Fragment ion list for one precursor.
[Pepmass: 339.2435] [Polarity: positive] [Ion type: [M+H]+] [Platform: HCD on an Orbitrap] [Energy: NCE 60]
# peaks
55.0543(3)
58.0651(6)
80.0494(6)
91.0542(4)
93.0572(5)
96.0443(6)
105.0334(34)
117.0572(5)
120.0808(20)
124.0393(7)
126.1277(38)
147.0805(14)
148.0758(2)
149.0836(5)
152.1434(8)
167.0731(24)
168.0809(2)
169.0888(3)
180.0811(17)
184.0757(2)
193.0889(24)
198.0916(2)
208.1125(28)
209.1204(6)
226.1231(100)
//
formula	C22H30N2O
name	Pirmenol
smiles	CC1CCCC(C)N1CCCC(O)(c1ccccc1)c1ccccn1
